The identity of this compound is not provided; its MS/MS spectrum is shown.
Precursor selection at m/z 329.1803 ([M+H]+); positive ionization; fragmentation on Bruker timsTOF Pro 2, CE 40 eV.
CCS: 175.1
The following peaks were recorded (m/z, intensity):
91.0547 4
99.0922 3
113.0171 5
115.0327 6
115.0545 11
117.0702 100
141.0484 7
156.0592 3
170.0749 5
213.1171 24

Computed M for [M+H]+: 329.1803 - 1.0073 = 328.1730
For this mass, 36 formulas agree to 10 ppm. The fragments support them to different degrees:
C15H25FN4OS -0.9 ppm, 100%
C18H24N4S +2.6 ppm, 100%
C17H26ClFN2O +3.8 ppm, 87%
C8H22F2N10S +3.8 ppm, 97%
C15H28N4S2 -7.7 ppm, 94%
Tie-break: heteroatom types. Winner C18H24N4S (+2.6 ppm, RDBE 9); runner-up C15H25FN4OS needs more element kinds.
Proposed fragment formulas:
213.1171 C9H17N4S+, loss of C9H8
170.0749 C7H12N3S+, loss of C11H13N
141.0484 C6H9N2S+, loss of C12H16N2
117.0702 C9H9+, loss of C9H16N4S
115.0545 C9H7+, loss of C9H18N4S
115.0327 C4H7N2S+, loss of C14H18N2
113.0171 C4H5N2S+, loss of C14H20N2
This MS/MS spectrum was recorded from CCc1nsc(N2CCCN(C3CCc4ccccc43)CC2)n1, which has the formula C18H24N4S.
